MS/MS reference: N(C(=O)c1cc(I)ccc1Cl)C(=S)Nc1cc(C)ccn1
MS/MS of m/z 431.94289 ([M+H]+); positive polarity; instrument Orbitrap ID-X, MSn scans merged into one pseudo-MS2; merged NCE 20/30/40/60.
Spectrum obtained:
[431.94114,30] = C14H12ClIN3OS+,
[151.03229,999] = C7H7N2S+,
[110.05991,447],
[92.04938,108] = C6H6N+,
[65.03848,371]
